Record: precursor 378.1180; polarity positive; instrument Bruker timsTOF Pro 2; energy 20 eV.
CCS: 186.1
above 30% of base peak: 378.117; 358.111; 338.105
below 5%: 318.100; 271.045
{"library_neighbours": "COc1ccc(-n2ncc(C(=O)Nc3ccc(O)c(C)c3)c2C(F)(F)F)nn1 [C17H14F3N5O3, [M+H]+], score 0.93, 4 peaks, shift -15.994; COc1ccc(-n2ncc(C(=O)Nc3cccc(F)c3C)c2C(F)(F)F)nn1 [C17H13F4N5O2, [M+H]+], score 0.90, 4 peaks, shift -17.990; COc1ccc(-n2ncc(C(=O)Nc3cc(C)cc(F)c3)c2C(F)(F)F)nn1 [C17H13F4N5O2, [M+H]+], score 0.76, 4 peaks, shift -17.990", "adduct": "[M+H]+", "candidate_formulas": "C21H22Cl2FN (-1.6 ppm), C17H14F3N5O2 (+2.0 ppm), C11H25ClFN5O2S2 (-4.0 ppm), C16H22ClF2N3OS (-8.7 ppm), C16H22Cl2FN3O2 (+9.1 ppm); 120 CHNOPSFCl formulas within 10 ppm", "formula": "C17H14F3N5O2", "precursor_ion": "C17H15F3N5O2+", "smiles": "COc1ccc(-n2ncc(C(=O)Nc3cccc(C)c3)c2C(F)(F)F)nn1", "name": "1-(6-methoxypyridazin-3-yl)-N-(3-methylphenyl)-5-(trifluoromethyl)-1H-pyrazole-4-carboxamide"}
